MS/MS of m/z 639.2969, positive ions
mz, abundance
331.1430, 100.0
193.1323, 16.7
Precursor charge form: [2M+Na]+. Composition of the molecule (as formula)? C16H21FN2O3. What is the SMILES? CC(C)C(=O)NC1CCCN(C(=O)c2c(O)cccc2F)C1. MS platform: Bruker timsTOF Pro 2. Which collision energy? 40 eV. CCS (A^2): 242.5.
